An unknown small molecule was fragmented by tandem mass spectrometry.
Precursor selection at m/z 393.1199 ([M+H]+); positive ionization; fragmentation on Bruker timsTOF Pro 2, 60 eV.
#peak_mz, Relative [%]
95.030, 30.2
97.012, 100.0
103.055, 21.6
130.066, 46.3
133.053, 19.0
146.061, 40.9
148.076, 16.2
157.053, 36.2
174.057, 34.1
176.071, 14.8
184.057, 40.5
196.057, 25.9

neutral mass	392.1119
precursor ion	C18H19F2N4O2S+
formula	C18H18F2N4O2S
rdbe	11
groups	amide, benzene ring, thiophene
smiles	Cc1c(C(=O)NCCCc2cccs2)nnn1-c1ccc(OC(F)F)cc1
name	1-[4-(difluoromethoxy)phenyl]-5-methyl-N-[3-(thiophen-2-yl)propyl]-1H-1,2,3-triazole-4-carboxamide
